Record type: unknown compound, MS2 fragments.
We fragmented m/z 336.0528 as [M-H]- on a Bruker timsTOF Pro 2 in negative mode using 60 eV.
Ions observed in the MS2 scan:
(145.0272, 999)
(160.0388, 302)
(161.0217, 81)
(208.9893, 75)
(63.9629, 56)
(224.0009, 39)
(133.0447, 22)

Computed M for [M-H]-: 336.0528 + 1.0073 = 337.0601
Taking C13H14F3NO4S from the 93 candidates at 10 ppm (+1.5 ppm error, RDBE 6).
Key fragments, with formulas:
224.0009 C7H5F3NO2S-, loss of C6H8O2
208.9893 C7H4F3O2S-, loss of C6H9NO2
145.0272 C7H4F3-, loss of C6H9NO4S
63.9629 O2S-, loss of C13H13F3NO2
Cleaved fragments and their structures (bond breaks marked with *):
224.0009 *N(*)S(=O)(=O)c1cccc(C(F)(F)F)c1
208.9893 *S(=O)(=O)c1cccc(C(F)(F)F)c1
145.0272 *c1cccc(C(F)(F)F)c1
Everything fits 1-[3-(trifluoromethyl)benzenesulfonyl]piperidine-4-carboxylic acid, C13H14F3NO4S, SMILES O=C(O)C1CCN(S(=O)(=O)c2cccc(C(F)(F)F)c2)CC1.
